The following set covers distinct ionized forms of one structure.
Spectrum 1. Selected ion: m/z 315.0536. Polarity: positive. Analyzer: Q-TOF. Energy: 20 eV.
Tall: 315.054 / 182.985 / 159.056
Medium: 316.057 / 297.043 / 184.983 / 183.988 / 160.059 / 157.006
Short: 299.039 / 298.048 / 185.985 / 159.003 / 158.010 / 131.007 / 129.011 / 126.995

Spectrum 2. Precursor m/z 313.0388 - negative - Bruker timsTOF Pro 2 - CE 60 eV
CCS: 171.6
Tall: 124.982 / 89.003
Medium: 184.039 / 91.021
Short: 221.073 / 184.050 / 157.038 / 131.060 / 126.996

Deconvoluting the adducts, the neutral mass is 314.0463 from 315.0536 as [M+H]+; 314.0461 from 313.0388 as [M-H]-.
1. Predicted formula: C16H11ClN2O3
2. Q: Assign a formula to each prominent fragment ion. from the [M-H]- precursor, 221.073 C14H9N2O-; 124.982 C6H2ClO-; 91.021 C6H3O-; 89.003 C6HO-
3. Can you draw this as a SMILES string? c1c(C(=O)Nc2cccc(C)c2C#N)cc(Cl)c2c1OCO2
4. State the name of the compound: 7-chloro-N-(2-cyano-3-methylphenyl)-1,3-dioxaindane-5-carboxamide
